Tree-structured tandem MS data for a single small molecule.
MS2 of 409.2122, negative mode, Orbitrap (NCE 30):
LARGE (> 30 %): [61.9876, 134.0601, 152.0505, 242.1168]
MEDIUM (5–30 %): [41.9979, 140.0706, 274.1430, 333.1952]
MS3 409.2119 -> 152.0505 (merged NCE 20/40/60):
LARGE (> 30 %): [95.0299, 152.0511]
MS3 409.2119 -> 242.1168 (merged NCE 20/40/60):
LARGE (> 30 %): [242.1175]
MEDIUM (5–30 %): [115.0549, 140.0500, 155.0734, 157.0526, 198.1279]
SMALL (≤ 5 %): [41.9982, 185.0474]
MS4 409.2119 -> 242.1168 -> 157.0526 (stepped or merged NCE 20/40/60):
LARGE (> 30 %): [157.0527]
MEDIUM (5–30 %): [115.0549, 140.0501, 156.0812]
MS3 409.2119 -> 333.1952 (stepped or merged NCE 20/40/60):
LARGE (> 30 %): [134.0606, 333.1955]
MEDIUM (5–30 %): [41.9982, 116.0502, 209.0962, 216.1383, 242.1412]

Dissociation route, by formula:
C24H29N2O4- -(C13H23NO4)-> C11H6N-
C24H29N2O4- -(C9H13NO2)-> C15H16NO2- -(C5H9O)-> C10H7NO-
C24H29N2O4- -(C2H4O3)-> C22H25N2O-
Question: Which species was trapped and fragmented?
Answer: [M-H]-
Question: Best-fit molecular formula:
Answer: C24H30N2O4
Question: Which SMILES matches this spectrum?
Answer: c1cc(C)ccc1C(=O)NC(Cc1ccccc1)C(=O)NC(CC(C)C)C(=O)OC
